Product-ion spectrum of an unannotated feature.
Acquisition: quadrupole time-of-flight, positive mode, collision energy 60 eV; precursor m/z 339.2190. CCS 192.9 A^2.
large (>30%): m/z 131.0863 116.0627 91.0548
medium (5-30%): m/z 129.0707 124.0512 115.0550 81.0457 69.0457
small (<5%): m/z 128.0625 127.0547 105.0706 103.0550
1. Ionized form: [M+H]+
2. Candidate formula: C20H26N4O
3. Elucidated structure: Cc1cccc2c1CCC2NC(=O)NCc1cnn(CC2CCC2)c1
